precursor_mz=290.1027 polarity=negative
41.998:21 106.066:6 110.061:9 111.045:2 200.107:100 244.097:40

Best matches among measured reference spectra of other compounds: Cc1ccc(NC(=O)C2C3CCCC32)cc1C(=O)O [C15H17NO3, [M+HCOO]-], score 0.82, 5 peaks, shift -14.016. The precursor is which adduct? [M+HCOO]-. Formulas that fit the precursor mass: C9H16ClN5O (+0.6 ppm), C8H16N5O2P (+1.4 ppm), C9H15F4NO2 (+2.5 ppm), C14H15NO3 (-2.8 ppm); 7 CHNOPSFCl formulas within 5 ppm. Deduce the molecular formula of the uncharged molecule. C14H15NO3. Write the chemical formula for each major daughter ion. 244.097 C14H14NO3-, 200.107 C13H14NO-, 41.998 CNO-. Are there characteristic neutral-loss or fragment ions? 41.998 = cyanate. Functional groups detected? carboxylic acid, amide, benzene ring. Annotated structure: Cc1ccc(NC(=O)C2CC=CC2)cc1C(=O)O. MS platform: Orbitrap ID-X, MSn scans merged into one pseudo-MS2. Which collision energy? merged NCE 15/20/40/60.
